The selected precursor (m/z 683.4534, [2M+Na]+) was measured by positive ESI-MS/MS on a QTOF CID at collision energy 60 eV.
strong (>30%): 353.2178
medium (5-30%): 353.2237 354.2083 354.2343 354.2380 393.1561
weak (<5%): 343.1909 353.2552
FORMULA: C20H30N2O2
